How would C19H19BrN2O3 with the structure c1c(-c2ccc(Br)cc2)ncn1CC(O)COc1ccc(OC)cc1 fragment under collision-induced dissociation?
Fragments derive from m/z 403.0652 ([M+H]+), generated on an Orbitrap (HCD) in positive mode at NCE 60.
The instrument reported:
Mid [5-30%]: m/z 105.069,117.057,144.068,157.076,222.986
High [30-100%]: m/z 234.986,235.994,263.017
